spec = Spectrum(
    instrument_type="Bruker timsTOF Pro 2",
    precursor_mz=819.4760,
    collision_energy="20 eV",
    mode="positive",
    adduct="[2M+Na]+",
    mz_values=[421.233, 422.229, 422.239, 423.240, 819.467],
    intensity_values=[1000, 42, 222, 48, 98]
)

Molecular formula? C21H30N6O2
Can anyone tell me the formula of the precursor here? C42H60N12NaO4+
Label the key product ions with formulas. 421.233 C21H30N6NaO2+
Equivalents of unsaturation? 10
